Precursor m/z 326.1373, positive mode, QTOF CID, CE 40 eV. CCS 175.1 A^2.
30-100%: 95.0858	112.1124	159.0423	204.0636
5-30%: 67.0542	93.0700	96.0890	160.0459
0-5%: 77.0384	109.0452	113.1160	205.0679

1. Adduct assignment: [M+H-CH3OH]+
2. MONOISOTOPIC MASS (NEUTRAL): 357.1552
3. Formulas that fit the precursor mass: C18H22F3NO3 (+3.0 ppm), C18H25F2NO2S (-3.3 ppm), C13H21ClFN9 (-8.4 ppm), C15H24ClF4N3 (-9.1 ppm); 59 CHNOPSFCl formulas within 10 ppm
4. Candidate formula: C18H22F3NO3
5. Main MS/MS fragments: 204.0636 C9H9F3NO+; 159.0423 C8H6F3+; 112.1124 C7H14N+; 95.0858 C7H11+; 93.0700 C7H9+; 67.0542 C5H7+
6. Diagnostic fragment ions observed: 77.0384 = phenyl
7. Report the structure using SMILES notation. COC(=O)C1(CNC(=O)Cc2ccc(C(F)(F)F)cc2)CCCCC1
